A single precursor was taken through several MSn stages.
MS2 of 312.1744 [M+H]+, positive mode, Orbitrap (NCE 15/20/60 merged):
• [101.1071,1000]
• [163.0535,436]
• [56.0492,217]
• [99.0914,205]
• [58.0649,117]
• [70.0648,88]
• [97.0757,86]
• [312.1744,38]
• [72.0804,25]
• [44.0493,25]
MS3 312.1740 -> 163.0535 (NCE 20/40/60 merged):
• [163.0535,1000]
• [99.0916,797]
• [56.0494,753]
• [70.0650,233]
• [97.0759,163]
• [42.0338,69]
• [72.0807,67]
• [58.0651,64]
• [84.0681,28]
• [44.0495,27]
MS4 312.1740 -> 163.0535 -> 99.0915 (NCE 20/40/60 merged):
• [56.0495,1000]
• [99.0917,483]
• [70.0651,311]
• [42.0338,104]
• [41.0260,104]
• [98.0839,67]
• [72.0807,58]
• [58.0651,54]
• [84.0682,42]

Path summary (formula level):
C15H26N3O2S+ -(C10H15N)-> C5H11N2O2S+ -(O2S)-> C5H11N2+
formula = C15H25N3O2S
smiles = CCC(CNS(=O)(=O)N1CCN(C)CC1)c1ccccc1
